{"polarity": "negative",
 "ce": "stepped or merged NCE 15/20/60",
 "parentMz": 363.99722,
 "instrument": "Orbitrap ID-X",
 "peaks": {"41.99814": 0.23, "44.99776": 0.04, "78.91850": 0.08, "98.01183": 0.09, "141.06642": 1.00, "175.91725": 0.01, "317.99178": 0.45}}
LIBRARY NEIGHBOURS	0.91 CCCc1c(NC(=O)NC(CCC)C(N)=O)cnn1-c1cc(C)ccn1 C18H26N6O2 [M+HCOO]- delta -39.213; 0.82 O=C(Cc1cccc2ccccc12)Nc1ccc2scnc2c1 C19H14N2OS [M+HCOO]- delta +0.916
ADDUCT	[M+HCOO]-
FORMULA	C10H14BrN3O2S
FRAGMENTS	317.99178 C10H13BrN3O2S-; 141.06642 C6H9N2O2-; 98.01183 C3H2N2O2-; 78.91850 Br-; 41.99814 CNO-
DIAGNOSTIC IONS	78.91850 = bromide; 41.99814 = cyanate
SMILES	CC(C)C(NC(=O)Nc1cscc1Br)C(N)=O
